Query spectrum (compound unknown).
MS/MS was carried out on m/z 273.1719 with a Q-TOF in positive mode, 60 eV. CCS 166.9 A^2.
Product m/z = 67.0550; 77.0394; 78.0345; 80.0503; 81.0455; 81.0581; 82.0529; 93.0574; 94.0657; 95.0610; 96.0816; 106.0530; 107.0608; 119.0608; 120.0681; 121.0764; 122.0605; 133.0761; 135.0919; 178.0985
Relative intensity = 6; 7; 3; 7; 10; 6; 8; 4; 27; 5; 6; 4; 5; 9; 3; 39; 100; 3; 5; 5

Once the [M+H]+ adduct is accounted for, M = 273.1719 - 1.0073 = 272.1646 Da.
Got 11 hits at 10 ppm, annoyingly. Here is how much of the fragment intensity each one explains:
C12H21FN4O2 -0.8 ppm, 94%
C13H25N2O2P -2.7 ppm, 95%
C15H20N4O +3.4 ppm, 100%
C12H24N4OS -9.0 ppm, 94%
Assigned: C15H20N4O; ppm error +3.4; rings + double bonds 8.
Product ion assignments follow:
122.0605 C7H8NO+, loss of C8H13N3
121.0764 C7H9N2+, loss of C8H12N2O
119.0608 C7H7N2+, loss of C8H14N2O
94.0657 C6H8N+, loss of C9H13N3O
81.0455 C4H5N2+, loss of C11H16N2O
Substructures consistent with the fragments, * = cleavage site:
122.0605 *C(=O)c1ccc(C)n1C
121.0764 *C1CCc2nccn2C1
119.0608 *C1CCc2nccn2C1
94.0657 *c1ccc(C)n1C
Note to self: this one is Cc1ccc(C(=O)NCC2CCc3nccn3C2)n1C, C15H20N4O.
